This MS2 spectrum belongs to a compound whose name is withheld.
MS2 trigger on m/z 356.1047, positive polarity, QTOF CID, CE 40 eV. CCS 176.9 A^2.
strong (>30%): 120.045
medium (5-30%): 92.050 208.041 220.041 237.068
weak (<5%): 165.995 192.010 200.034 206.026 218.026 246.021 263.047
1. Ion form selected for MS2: [M+H]+
2. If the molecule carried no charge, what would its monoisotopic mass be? 355.0966
3. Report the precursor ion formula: C16H17F3N3OS+
4. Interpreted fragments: 263.047 C10H10F3N2OS+; 237.068 C9H12F3N2S+; 220.041 C9H9F3NS+; 208.041 C8H9F3NS+; 120.045 C7H6NO+
5. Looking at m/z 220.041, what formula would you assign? C9H9F3NS+
6. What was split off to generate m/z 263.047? C6H7N
7. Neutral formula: C16H16F3N3OS
8. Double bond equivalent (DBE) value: 9
9. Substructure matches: amide; pyridine; piperidine; thiazole; trifluoromethyl
10. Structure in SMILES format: O=C(Cc1ccncc1)N1CCCC(c2nc(C(F)(F)F)cs2)C1
